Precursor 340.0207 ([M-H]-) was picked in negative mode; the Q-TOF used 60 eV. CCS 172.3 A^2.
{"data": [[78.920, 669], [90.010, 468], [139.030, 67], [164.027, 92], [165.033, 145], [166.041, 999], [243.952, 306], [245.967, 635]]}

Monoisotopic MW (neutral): 341.0276
Precursor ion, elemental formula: C15H11BrN5-
Note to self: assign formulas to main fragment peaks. 245.967 C10H5BrN3-, 243.952 C10H3BrN3-, 166.041 C10H4N3-, 165.033 C10H3N3-, 78.920 Br-
Assignment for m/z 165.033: C10H3N3-
What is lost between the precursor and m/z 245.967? C5H6N2
Fingerprint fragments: 78.920 = bromide
Write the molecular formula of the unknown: C15H12BrN5
Degree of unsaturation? 12
Can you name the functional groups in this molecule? aniline nitrogen, nitrile, benzene ring, pyridine, pyrazole, aryl bromide
Can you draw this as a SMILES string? Cn1cc(CNc2c(C#N)cnc3c(Br)cccc23)cn1
